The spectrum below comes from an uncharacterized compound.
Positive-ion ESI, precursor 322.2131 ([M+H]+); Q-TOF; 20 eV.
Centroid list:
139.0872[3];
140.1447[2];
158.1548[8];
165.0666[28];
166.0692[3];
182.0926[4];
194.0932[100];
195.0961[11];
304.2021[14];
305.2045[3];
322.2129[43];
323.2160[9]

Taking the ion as [M+H]+, the neutral mass is 322.2131 - 1.0073 = 321.2058 Da.
Even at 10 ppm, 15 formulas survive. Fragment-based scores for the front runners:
C10H27N9OS -0.3 ppm, 86%
C17H27N3O3 +1.8 ppm, 86%
C15H32NO4P -3.3 ppm, 86%
Rather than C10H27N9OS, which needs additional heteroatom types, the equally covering C17H27N3O3 is selected (+1.8 ppm, RDBE 6).
Taking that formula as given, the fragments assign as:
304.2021 C17H26N3O2+, loss of water (H2O)
194.0932 C9H12N3O2+, loss of C8H16O
182.0926 C8H12N3O2+, loss of C9H16O
165.0666 C8H9N2O2+, loss of C9H19NO
158.1548 C9H20NO+, loss of C8H8N2O2
139.0872 C7H11N2O+, loss of C10H17NO2
What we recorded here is 1-(3-methoxy-6-methylpyridin-2-yl)-3-[(2,2,5,5-tetramethyloxolan-3-yl)methyl]urea, with formula C17H27N3O3 and SMILES COc1ccc(C)nc1NC(=O)NCC1CC(C)(C)OC1(C)C.
